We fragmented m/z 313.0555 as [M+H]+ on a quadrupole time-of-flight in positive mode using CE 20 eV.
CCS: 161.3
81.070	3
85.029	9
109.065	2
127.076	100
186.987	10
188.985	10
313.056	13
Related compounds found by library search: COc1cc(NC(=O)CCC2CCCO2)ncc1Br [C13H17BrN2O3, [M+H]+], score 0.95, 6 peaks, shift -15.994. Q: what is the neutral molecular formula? C13H17BrN2O2. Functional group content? amide; pyridine; aryl bromide. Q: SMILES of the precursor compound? Cc1cc(NC(=O)CCC2CCCO2)ncc1Br.
